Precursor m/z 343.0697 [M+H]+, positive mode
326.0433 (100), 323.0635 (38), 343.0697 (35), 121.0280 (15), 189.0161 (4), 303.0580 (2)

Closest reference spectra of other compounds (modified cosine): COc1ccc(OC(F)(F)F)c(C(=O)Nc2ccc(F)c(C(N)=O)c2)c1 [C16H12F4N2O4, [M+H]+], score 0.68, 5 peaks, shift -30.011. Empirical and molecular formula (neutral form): C15H10F4N2O3. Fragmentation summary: 326.0433 C15H8F4NO3+; 323.0635 C15H10F3N2O3+; 189.0161 C8H4F3O2+; 121.0280 C7H5O2+. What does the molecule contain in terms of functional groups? amide, benzene ring, trifluoromethyl, aryl fluoride. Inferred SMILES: NC(=O)c1cc(NC(=O)c2ccccc2OC(F)(F)F)ccc1F. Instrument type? Orbitrap ID-X. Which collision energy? NCE 20%.
